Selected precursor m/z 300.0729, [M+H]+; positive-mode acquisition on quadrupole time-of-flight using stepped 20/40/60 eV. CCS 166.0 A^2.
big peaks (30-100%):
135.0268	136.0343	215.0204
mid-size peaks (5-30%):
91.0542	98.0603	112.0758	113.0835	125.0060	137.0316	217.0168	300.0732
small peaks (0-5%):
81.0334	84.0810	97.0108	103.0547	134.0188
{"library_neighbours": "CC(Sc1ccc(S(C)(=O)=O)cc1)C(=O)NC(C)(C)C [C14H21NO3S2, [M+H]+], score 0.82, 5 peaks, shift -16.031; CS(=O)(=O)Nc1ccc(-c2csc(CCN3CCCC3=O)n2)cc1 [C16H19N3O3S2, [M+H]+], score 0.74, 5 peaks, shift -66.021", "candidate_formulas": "C13H17NO3S2 (+2.1 ppm), C11H14N3O5P (-5.0 ppm), C13H12ClF2N3O (+6.4 ppm); 42 CHNOPSFCl formulas within 10 ppm", "formula": "C13H17NO3S2", "fragments": "215.0204 C9H11O2S2+, 136.0343 C8H8S+, 135.0268 C8H7S+, 125.0060 C6H5OS+, 113.0835 C6H11NO+", "rdbe": "6", "smiles": "C=CCNC(=O)C(C)Sc1ccc(S(C)(=O)=O)cc1"}
